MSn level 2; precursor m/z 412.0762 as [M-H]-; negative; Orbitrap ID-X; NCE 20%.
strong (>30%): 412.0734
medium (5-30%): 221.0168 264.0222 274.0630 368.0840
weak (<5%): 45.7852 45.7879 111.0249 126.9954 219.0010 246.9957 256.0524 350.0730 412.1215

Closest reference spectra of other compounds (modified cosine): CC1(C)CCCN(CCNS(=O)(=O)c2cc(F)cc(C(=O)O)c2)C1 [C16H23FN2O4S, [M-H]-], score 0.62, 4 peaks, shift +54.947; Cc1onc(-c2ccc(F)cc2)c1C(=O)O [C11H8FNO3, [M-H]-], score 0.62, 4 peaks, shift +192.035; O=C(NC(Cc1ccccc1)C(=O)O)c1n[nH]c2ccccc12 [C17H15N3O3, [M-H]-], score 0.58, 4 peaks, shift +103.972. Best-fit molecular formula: C22H17ClFNO4. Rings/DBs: 14. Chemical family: Benzoic acids and derivatives. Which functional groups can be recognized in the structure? carboxylic acid; amide; benzene ring; aryl fluoride; aryl chloride. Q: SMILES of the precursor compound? CC(NC(=O)c1cc(Cl)ccc1Oc1ccc(F)cc1)c1ccc(C(=O)O)cc1.
